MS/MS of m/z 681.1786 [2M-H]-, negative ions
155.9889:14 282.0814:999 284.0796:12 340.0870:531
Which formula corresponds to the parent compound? C15H19NO6S
Top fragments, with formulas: 340.0870 C15H18NO6S-; 282.0814 C13H16NO4S-
Does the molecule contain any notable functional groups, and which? carboxylic acid; sulfonamide; benzene ring
Elucidated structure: O=C(O)COc1ccc(S(=O)(=O)N2CCOCC3(CC3)C2)cc1
Which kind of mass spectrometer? Bruker timsTOF Pro 2
Which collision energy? stepped 20/40/60 eV
CCS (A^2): 253.3
